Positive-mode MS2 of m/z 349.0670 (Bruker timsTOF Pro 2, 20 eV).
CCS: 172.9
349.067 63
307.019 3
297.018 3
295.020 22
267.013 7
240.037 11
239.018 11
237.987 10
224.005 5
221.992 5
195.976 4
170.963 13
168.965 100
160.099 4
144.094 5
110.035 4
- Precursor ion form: [M+H]+
- Composition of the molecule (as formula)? C15H17BrN4O
- SMILES: Cc1n[nH]nc1C(=O)N(Cc1cccc(Br)c1)CC1CC1
- Compound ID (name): N-[(3-bromophenyl)methyl]-N-(cyclopropylmethyl)-5-methyl-2H-1,2,3-triazole-4-carboxamide
